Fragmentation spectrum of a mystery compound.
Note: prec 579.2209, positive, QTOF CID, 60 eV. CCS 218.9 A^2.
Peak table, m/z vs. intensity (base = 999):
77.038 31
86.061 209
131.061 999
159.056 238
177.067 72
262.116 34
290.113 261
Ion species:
[2M+H]+
Anyone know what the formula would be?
C14H15N3O4
Proposed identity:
4-[2-(1H-indazol-3-yl)acetyl]morpholine-2-carboxylic acid
Give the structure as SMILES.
O=C(O)C1CN(C(=O)Cc2n[nH]c3ccccc23)CCO1
